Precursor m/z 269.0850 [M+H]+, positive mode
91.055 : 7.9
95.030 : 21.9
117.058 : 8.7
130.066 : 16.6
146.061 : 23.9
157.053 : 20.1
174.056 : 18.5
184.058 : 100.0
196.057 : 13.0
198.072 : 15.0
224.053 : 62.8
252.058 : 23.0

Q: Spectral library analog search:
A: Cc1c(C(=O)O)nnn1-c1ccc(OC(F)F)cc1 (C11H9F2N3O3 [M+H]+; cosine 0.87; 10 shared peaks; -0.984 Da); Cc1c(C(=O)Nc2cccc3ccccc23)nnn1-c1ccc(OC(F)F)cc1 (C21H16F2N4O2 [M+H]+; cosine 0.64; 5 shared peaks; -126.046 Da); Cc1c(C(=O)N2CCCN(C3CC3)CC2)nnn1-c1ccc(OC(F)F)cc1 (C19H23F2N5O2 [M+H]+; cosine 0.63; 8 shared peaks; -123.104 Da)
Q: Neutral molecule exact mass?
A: 268.0772
Q: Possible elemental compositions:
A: C11H10F2N4O2 (+2.0 ppm), C15H18Cl2 (-3.1 ppm), C5H12F4N4O4 (-6.5 ppm), C7H17N4O3PS (+6.8 ppm); 25 CHNOPSFCl formulas within 10 ppm
Q: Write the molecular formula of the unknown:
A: C11H10F2N4O2
Q: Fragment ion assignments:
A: 252.058 C11H8F2N3O2+
Q: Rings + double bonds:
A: 8
Q: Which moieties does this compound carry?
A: amide; benzene ring
Q: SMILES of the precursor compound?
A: Cc1c(C(N)=O)nnn1-c1ccc(OC(F)F)cc1
Q: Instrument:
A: Bruker timsTOF Pro 2
Q: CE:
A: stepped 20/40/60 eV
